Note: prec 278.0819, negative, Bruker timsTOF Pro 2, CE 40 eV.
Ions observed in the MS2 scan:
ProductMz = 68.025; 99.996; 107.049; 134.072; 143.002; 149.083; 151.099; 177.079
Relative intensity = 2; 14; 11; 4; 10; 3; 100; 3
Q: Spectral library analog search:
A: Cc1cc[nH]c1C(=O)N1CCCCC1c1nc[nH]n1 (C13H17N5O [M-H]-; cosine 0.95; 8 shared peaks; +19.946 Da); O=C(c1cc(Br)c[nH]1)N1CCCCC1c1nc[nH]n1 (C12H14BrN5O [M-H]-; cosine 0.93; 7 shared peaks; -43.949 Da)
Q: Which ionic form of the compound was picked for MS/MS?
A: [M-H]-
Q: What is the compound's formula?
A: C12H14ClN5O
Q: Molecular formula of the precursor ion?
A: C12H13ClN5O-
Q: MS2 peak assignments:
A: 151.099 C7H11N4-; 143.002 C5H4ClN2O-; 99.996 C4H3ClN-
Q: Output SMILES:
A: n1c[nH]nc1C1CCCCN1C(=O)c1cc(Cl)c[nH]1
